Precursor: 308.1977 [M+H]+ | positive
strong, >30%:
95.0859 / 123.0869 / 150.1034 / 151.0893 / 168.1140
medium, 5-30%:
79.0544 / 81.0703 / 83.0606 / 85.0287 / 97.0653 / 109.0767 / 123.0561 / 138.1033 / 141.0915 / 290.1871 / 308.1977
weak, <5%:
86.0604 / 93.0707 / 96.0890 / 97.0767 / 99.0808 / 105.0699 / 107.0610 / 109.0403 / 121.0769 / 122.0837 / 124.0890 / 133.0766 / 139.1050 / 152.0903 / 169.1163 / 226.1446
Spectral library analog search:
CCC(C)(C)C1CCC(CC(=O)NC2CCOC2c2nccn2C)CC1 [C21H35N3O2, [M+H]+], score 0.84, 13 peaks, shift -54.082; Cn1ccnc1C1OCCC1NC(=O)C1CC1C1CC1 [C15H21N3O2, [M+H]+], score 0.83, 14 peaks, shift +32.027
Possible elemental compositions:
C14H30NO4P (-2.7 ppm), C16H25N3O3 (+2.7 ppm), C16H25F4N (-6.1 ppm), C11H23F2N7O (-9.1 ppm); 14 CHNOPSFCl formulas within 10 ppm
What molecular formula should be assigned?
C16H25N3O3
What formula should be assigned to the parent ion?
C16H26N3O3+
Connectivity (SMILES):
Cn1ccnc1C1OCCC1NC(=O)CCC1CCCCO1
Instrument:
Bruker timsTOF Pro 2
Which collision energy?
40 eV
CCS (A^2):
173.0
